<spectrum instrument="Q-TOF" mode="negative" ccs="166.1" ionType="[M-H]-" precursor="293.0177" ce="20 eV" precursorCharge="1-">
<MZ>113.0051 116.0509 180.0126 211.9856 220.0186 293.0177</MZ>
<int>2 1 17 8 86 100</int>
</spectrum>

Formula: C11H10N4O2S2
Fragments: 180.0126 C8H6NO2S-
Rdbe: 9
Smiles: Cc1nnc(NS(=O)(=O)c2ccc(CC#N)cc2)s1
